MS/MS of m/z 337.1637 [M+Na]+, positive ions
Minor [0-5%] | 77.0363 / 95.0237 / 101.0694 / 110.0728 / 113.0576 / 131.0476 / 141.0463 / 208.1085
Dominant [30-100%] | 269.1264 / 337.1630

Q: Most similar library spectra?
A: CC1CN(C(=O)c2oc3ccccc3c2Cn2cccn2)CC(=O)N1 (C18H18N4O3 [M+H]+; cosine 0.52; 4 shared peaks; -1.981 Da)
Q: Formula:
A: C17H22N4O2
Q: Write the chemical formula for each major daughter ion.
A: 269.1264 C14H18N2NaO2+
Q: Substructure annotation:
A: amide, benzene ring, pyrazole
Q: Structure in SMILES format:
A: CC(C)CC(=O)Nc1ccc(NC(=O)CCn2cccn2)cc1
Q: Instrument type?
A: Bruker timsTOF Pro 2
Q: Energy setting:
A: stepped 20/40/60 eV
Q: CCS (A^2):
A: 178.4
